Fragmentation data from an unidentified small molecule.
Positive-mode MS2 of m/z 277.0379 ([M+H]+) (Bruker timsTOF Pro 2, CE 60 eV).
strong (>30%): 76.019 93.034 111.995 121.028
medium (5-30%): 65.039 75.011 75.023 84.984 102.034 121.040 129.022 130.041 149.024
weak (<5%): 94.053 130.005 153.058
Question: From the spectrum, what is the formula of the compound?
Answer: C13H9ClN2O3
Question: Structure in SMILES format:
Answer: O=C(O)c1ccccc1C(=O)Nc1ccc(Cl)cn1
